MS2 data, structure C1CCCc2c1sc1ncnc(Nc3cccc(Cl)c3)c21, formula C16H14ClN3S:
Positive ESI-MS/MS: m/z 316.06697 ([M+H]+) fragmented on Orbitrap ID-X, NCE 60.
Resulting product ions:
189.04787:100[C10H9N2S+] 316.06656:95[C16H15ClN3S+] 288.03568:81[C14H11ClN3S+] 164.05264:44 97.01045:38 261.02460:38 280.08981:19[C16H14N3S+] 252.05853:15[C14H10N3S+]
